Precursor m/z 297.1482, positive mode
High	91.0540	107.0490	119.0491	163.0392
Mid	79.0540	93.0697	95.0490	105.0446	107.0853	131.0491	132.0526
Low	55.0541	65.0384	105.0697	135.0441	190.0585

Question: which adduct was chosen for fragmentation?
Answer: [M+H-H2O]+
Question: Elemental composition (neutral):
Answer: C19H22O4
Question: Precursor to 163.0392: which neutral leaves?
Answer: C10H14
Question: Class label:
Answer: Lipids and lipid-like molecules > Prenol lipids > Terpene lactones
Question: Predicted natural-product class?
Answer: Shikimates and Phenylpropanoids > Coumarins
Question: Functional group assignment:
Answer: alcohol; benzene ring
Question: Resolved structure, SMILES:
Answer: CC(C)=CC(O)CC(C)=CCOc1ccc2ccc(=O)oc2c1
Question: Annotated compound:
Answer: Anisocoumarin h
Question: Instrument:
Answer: Orbitrap ID-X
Question: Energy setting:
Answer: 60% (normalized)
